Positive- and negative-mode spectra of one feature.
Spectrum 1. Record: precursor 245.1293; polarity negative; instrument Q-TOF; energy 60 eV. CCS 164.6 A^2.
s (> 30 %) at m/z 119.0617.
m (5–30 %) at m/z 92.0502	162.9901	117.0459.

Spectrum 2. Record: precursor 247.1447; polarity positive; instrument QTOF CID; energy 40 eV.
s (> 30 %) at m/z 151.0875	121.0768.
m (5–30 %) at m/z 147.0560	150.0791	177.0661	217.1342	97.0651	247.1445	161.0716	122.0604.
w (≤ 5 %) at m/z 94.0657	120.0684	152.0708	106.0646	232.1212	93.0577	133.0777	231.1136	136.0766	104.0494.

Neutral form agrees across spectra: 246.1366 from 245.1293 as [M-H]-, 246.1374 from 247.1447 as [M+H]+.
Formula: C14H18N2O2
Fragments: from the [M-H]- precursor, 119.0617 C7H7N2-, 117.0459 C7H5N2-, 92.0502 C6H6N-
Smiles: CC1(C)CC1C(=O)Nc1cnc2c(c1)COCC2
